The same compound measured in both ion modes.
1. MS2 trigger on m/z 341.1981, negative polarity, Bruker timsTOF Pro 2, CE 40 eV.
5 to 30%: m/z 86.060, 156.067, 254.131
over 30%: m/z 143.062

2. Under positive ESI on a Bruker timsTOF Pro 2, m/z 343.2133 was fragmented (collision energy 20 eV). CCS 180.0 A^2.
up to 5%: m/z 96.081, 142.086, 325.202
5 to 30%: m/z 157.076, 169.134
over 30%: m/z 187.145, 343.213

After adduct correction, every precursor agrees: 342.2054 from 341.1981 as [M-H]-; 342.2060 from 343.2133 as [M+H]+.
FORMULA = C19H26N4O2
FRAGMENTS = from the [M+H]+ precursor, 187.145 C9H19N2O2+, 169.134 C9H17N2O+, 157.076 C10H9N2+
SMILES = c1cccc(-c2n[nH]cc2CN2CCCC(O)(CC(=O)N(C)C)C2)c1
